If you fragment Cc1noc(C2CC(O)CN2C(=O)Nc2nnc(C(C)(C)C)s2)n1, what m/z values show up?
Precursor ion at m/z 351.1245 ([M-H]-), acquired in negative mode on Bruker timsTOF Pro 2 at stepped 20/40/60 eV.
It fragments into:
strong (>30%): 127.051 [C5H7N2O2-] 351.124 [C14H19N6O3S-]
medium (5-30%): 99.056 [C4H7N2O-] 109.040 [C5H5N2O-] 153.030 156.060 [C6H10N3S-] 168.078 [C7H10N3O2-] 267.092 [C11H15N4O2S-]
weak (<5%): 84.008 [C3H2NO2-] 84.045 [C4H6NO-] 123.056 [C6H7N2O-] 134.036 [C6H4N3O-] 150.067 [C7H8N3O-] 152.047 [C6H6N3O2-] 249.081 [C11H13N4OS-]
CCS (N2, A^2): 191.8
